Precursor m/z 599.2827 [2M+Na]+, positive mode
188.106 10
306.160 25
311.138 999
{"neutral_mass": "288.1474", "formula": "C16H20N2O3", "precursor_ion": "C32H40N4NaO6+", "fragments": "311.138 C16H20N2NaO3+", "smiles": "COc1ccc(C)cc1CCNC(=O)NCc1ccco1", "instrument": "Bruker timsTOF Pro 2", "collision_energy": "40 eV", "ccs": "235.0"}
